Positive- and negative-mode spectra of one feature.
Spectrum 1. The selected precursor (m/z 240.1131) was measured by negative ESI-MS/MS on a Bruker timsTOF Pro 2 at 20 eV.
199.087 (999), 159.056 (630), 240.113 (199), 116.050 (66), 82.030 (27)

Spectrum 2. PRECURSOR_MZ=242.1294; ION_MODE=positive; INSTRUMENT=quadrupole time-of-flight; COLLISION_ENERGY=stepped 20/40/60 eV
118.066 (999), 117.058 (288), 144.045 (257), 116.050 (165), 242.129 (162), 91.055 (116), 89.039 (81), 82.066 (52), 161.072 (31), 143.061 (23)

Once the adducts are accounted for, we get 241.1204 from 240.1131 as [M-H]-, 241.1221 from 242.1294 as [M+H]+.
formula	C14H15N3O
fragments	from the [M+H]+ precursor, 144.045 C9H6NO+; 118.066 C8H8N+; 117.058 C8H7N+; 116.050 C8H6N+; 82.066 C5H8N+
smiles	CCC(CC#N)NC(=O)c1cc2ccccn2c1
name	N-(1-cyanobutan-2-yl)indolizine-2-carboxamide
